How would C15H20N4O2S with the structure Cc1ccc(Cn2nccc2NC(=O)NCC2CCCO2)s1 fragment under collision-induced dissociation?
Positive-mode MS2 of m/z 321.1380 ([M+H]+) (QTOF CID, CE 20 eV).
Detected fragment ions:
mz,intensity
84.057,22
96.056,28
102.092,130
111.027,999
194.075,87
211.120,323
223.119,26
321.138,37
CCS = 176.6
